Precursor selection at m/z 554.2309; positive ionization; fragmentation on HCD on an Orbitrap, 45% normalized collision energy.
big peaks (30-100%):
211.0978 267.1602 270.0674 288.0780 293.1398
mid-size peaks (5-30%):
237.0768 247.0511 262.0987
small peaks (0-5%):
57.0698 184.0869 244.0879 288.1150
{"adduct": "[M+H]+", "formula": "C30H28FN7O3", "rdbe": "20", "groups": "amide; urea; benzene ring; pyridine; pyrazole; aryl fluoride", "name": "Rebastinib", "smiles": "CNC(=O)c1cc(Oc2ccc(NC(=O)Nc3cc(C(C)(C)C)nn3-c3ccc4ncccc4c3)c(F)c2)ccn1"}
